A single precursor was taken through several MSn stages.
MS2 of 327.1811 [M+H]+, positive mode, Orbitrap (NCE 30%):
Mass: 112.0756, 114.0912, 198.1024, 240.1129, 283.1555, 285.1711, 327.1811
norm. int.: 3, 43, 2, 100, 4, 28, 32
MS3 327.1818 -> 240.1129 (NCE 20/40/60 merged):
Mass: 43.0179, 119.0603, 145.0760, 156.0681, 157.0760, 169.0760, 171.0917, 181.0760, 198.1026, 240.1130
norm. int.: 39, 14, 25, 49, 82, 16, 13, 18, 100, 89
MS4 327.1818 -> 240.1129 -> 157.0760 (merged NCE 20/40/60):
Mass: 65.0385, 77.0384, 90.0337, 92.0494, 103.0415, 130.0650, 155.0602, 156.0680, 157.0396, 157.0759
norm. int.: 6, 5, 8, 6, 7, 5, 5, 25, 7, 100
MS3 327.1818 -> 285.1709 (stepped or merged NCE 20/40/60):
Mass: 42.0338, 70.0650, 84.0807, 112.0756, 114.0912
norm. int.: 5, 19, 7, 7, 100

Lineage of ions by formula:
C18H23N4O2+ -(C4H9NO)-> C14H14N3O+
C18H23N4O2+ -(C2H2O)-> C16H21N4O+
Which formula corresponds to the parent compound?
C18H22N4O2
What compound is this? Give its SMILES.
c1(C(C)=O)c(C)nn2c3ccccc3n(CCN3CCOCC3)c12
